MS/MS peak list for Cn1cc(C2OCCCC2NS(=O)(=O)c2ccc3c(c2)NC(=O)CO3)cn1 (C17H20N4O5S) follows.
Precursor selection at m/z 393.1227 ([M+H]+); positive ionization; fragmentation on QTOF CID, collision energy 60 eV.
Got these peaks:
strong (>30%): 148.040 [C8H6NO2+] 95.062 [C5H7N2+] 106.030 [C6H4NO+] 92.051 [C6H6N+]
medium (5-30%): 136.088 [C7H10N3+] 168.012 [C7H6NO2S+] 109.077 [C6H9N2+] 164.035 98.061 [C5H8NO+] 196.007 [C8H6NO3S+] 105.034 [C7H5O+] 137.072 [C7H9N2O+]
Collision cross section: 193.7
